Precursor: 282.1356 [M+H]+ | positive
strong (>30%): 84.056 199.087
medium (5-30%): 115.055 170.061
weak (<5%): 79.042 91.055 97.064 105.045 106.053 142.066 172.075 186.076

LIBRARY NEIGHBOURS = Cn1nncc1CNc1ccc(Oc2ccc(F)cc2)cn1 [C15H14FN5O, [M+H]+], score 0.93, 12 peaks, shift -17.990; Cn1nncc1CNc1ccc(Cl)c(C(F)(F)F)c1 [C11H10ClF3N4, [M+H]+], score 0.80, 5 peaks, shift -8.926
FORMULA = C15H15N5O
PRECURSOR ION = C15H16N5O+
FRAGMENTS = 199.087 C12H11N2O+, 170.061 C11H8NO+, 84.056 C3H6N3+
SMILES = Cn1nncc1CNc1ccc(Oc2ccccc2)cn1
NAME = N-[(1-methyl-1H-1,2,3-triazol-5-yl)methyl]-5-phenoxypyridin-2-amine
INSTRUMENT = Bruker timsTOF Pro 2
COLLISION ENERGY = 40 eV
CCS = 171.8
